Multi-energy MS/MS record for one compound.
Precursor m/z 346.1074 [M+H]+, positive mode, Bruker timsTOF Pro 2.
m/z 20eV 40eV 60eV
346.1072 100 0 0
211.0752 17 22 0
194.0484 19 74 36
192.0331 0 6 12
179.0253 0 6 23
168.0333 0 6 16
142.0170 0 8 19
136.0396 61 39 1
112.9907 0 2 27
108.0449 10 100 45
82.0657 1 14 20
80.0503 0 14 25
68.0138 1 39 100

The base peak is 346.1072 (C16H17ClN5O2+) when the collision energy is low and 68.0138 (C3H2NO+) when it is high.
fragments: 194.0484 C9H9ClN3+, 192.0331 C9H7ClN3+, 168.0333 C7H7ClN3+, 142.0170 C5H5ClN3+, 136.0396 C7H6NO2+, 112.9907 C4H2ClN2+, 108.0449 C6H6NO+, 82.0657 C5H8N+
formula: C16H16ClN5O2
smiles: C12CC(CN1c1ncc(Cl)cn1)N(C(=O)c1conc1C1CC1)C2
